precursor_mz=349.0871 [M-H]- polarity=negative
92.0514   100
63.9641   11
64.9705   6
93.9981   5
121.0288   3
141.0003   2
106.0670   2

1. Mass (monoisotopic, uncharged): 350.0936
2. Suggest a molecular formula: C16H18N2O5S
3. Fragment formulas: 93.9981 CH4NO2S-; 92.0514 C6H6N-; 64.9705 HO2S-; 63.9641 O2S-
4. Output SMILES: COc1ccc(C(=O)O)cc1S(=O)(=O)N(C)CCc1cccnc1
5. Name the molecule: 4-methoxy-3-{methyl[2-(pyridin-3-yl)ethyl]sulfamoyl}benzoic acid
6. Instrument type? Bruker timsTOF Pro 2
7. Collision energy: 60 eV
8. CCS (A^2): 178.6
